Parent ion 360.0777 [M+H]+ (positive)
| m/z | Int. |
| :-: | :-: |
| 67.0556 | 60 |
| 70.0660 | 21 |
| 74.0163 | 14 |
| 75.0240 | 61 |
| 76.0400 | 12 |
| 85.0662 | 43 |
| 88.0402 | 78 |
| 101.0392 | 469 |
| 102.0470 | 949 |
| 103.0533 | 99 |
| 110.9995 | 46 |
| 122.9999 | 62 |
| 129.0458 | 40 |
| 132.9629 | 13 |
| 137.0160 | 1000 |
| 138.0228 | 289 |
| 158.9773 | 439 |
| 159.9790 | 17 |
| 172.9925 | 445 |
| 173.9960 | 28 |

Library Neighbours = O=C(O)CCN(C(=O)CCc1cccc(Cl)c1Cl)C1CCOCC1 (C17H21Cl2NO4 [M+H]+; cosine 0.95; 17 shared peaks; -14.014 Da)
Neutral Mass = 359.0691
Candidate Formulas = C16H19Cl2NO4 (+3.6 ppm), C11H18FNO9S (+5.0 ppm), C10H11F2N9O2S (-5.6 ppm), C20H13N3O2S (-6.8 ppm), C15H16ClF2N3OS (+9.3 ppm); 122 CHNOPSFCl formulas within 10 ppm
Formula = C16H19Cl2NO4
Smiles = O=C(O)CN(C(=O)CCc1cccc(Cl)c1Cl)C1CCOCC1
Name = 2-[3-(2,3-dichlorophenyl)-N-(oxan-4-yl)propanamido]acetic acid
Instrument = Bruker timsTOF Pro 2
Collision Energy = 60 eV
